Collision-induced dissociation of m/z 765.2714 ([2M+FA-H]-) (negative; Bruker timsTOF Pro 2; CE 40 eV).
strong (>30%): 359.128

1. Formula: C18H21ClN4O2
2. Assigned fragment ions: 359.128 C18H20ClN4O2-
